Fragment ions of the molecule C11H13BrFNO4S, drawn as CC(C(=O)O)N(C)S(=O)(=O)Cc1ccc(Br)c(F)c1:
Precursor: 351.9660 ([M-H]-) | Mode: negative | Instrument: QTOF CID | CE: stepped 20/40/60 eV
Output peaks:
pic 351.9657 / 100 = C11H12BrFNO4S-
pic 279.9451 / 10 = C8H8BrFNO2S-
pic 272.0086 / 29
pic 250.9183 / 28 = C7H5BrFO2S-
pic 230.9464 / 22
pic 186.9565 / 47 = C7H5BrF-
pic 172.9409 / 3 = C6H3BrF-
pic 151.0203 / 5
pic 102.0561 / 28 = C4H8NO2-
pic 79.9575 / 5 = O3S-
pic 78.9190 / 57 = Br-
CCS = 164.8
